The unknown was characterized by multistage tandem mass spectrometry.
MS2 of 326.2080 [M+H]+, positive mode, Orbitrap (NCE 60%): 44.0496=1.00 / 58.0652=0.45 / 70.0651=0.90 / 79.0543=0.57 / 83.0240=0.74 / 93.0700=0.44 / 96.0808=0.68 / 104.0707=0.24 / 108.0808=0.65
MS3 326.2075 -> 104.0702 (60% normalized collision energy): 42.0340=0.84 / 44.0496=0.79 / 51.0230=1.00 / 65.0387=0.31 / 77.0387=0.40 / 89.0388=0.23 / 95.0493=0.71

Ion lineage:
C16H28N3O4+ -(C12H18N2O2)-> C4H10NO2+
1. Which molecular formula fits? C16H27N3O4
2. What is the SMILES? o1nc(C)nc1C1CCCOC1C1CCN(CC(O)CO)CC1
